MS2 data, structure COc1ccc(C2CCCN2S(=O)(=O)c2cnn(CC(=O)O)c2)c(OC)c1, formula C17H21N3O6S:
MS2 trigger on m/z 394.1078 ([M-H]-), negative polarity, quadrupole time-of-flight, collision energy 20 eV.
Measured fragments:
81.0453,3
117.9965,3
145.0075,100
158.0029,10
270.0804,4
303.0668,2
318.0908,14
323.1075,4
350.1175,37
394.1075,65
CCS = 192.3
